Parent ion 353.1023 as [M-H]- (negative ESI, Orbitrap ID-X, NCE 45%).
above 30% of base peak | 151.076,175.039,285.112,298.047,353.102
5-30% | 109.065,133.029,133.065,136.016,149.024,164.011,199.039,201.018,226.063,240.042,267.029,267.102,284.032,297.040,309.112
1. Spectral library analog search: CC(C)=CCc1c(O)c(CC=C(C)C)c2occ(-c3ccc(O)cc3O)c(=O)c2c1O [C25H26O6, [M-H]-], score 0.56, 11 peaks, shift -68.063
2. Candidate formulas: C19H13F3N4 (+1.0 ppm), C20H18O6 (-2.2 ppm), C10H20Cl2N8O2 (+2.7 ppm), C11H20F2N6OS2 (-3.5 ppm), C10H19ClF4N4O3 (+3.9 ppm); 52 CHNOPSFCl formulas within 5 ppm
3. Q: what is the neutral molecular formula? C20H18O6
4. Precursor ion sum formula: C20H17O6-
5. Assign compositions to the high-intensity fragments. 298.047 C16H10O6-; 297.040 C16H9O6-; 284.032 C15H8O6-; 240.042 C14H8O4-; 199.039 C12H7O3-; 175.039 C10H7O3-; 149.024 C8H5O3-; 133.029 C8H5O2-
6. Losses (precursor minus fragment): C4H8 (butene) to 297.040
7. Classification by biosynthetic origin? Shikimates and Phenylpropanoids; Isoflavonoids
8. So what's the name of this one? 2,3-Dehydrokievitone
9. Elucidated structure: CC(C)=CCc1c(O)cc(O)c2c(=O)c(-c3ccc(O)cc3O)coc12
10. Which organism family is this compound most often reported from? Fabaceae
